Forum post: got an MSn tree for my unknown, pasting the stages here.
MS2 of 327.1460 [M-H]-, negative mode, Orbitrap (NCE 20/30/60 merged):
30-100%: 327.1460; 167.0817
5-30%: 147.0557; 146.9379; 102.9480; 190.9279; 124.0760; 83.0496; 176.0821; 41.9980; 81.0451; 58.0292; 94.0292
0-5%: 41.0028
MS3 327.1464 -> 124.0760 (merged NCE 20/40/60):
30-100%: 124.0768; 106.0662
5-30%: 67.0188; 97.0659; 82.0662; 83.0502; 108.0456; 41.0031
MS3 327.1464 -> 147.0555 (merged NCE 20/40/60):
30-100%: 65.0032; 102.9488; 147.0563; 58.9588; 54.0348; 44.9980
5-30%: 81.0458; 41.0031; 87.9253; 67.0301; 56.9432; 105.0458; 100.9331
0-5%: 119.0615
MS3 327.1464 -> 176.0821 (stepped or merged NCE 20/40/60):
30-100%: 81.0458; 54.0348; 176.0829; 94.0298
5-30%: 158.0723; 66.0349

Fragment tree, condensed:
C17H19N4O3- -(C10H9N3O2)-> C7H10NO-
C17H19N4O3- -(C9H12N2O2)-> C8H7N2O-
C17H19N4O3- -(C8H9NO2)-> C9H10N3O-
FORMULA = C17H20N4O3
SMILES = Cc1noc(C)c1CCC(=O)NCc1ccc(-c2ccnn2C)o1
